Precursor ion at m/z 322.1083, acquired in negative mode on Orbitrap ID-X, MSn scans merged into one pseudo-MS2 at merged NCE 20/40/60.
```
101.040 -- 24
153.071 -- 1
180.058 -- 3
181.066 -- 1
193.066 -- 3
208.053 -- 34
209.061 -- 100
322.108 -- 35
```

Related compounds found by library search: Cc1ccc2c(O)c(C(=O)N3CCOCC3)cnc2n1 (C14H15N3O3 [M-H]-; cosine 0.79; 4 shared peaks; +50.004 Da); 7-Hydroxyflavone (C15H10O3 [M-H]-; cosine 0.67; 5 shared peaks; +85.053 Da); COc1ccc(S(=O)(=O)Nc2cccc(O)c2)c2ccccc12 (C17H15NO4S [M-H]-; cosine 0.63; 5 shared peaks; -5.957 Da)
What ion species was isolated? [M-H]-
How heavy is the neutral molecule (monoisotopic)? 323.1158
Which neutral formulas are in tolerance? C19H17NO4 (-0.6 ppm), C11H22Cl2F3N3 (+4.0 ppm), C16H18FNO5 (-4.1 ppm), C12H14FN7O3 (+4.2 ppm); 29 CHNOPSFCl formulas within 5 ppm
Formula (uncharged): C19H17NO4
Formula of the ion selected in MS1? C19H16NO4-
Annotate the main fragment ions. 209.061 C14H9O2-, 208.053 C14H8O2-, 180.058 C13H8O-
Is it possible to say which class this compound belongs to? 2-arylbenzofuran flavonoids
Propose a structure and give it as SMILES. O=C(c1c(-c2ccccc2)oc2ccc(O)cc12)N1CCOCC1
